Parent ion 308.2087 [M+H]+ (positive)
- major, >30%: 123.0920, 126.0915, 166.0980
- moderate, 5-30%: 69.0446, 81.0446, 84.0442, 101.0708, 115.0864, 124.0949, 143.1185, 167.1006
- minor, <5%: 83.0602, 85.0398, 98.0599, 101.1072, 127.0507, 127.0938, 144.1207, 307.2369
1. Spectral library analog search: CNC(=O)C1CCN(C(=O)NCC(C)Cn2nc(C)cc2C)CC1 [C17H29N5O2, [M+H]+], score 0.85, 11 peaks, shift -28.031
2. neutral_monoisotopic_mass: 307.2008
3. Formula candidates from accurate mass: C15H25N5O2 (+1.9 ppm), C14H30ClN3O2 (-4.0 ppm), C10H26ClN9 (+4.7 ppm), C12H29N5O2S (-9.0 ppm); 10 CHNOPSFCl formulas within 10 ppm
4. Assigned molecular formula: C15H25N5O2
5. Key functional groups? lactam; urea; pyrazole
6. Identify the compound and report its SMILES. CC(CNC(=O)NC1CC(=O)N(C(C)C)C1)Cn1cccn1
7. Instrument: Bruker timsTOF Pro 2
8. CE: 40 eV
9. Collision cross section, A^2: 171.1
